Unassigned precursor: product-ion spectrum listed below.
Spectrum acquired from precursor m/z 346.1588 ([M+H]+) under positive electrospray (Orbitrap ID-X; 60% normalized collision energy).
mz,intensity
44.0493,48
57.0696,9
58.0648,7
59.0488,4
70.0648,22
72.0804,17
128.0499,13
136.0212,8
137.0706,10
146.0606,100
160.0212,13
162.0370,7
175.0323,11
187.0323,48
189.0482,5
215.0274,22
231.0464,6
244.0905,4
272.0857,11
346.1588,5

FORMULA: C18H23N3O2S
SMILES: CCCCOCCCN1CC(=O)C(c2nc3ccccc3s2)=C1N
